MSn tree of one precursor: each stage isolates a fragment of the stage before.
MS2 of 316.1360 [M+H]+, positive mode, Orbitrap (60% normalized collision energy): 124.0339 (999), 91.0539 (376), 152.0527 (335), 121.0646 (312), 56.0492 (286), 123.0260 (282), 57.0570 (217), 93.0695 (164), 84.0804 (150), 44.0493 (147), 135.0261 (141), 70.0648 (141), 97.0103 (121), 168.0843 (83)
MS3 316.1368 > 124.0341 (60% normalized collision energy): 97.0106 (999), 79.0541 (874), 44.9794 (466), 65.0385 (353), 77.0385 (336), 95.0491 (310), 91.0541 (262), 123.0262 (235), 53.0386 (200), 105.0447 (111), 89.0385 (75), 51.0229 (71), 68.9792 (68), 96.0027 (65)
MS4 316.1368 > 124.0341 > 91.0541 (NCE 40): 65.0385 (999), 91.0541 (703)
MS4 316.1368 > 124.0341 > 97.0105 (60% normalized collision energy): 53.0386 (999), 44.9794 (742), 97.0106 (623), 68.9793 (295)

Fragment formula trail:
C18H22NO2S+ -(C11H14NO2)-> C7H8S+ -(HS)-> C7H7+
C18H22NO2S+ -(C11H14NO2)-> C7H8S+ -(C2H3)-> C5H5S+
1. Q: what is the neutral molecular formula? C18H21NO2S
2. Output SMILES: O(CC(=O)N1CCC(c2ccsc2)CC1)c1ccccc1C
